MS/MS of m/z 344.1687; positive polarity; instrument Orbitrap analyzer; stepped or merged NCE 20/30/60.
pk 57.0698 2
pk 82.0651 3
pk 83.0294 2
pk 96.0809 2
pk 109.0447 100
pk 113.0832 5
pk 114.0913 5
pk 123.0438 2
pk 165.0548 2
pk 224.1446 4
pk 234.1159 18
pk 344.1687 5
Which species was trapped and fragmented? [M+H]+. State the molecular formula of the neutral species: C17H26FNO3S. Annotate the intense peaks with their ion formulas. 234.1159 C10H20NO3S+, 224.1446 C13H19FNO+, 114.0913 C6H12NO+, 113.0832 C6H11NO+, 109.0447 C7H6F+, 82.0651 C5H8N+. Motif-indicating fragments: 109.0447 = fluorobenzyl, 57.0698 = butyl cation. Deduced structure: CCCCS(=O)(=O)N1CCC(COCc2ccc(F)cc2)CC1.
